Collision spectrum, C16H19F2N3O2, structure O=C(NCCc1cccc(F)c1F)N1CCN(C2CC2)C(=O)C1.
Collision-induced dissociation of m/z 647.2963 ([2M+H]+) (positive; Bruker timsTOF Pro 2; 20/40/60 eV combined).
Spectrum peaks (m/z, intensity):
m/z, int, ion
70.065, 26, C4H8N+
84.081, 34, C5H10N+
113.108, 622, C6H13N2+
139.087, 141, C7H11N2O+
141.102, 173, C7H13N2O+
324.152, 999, C16H20F2N3O2+
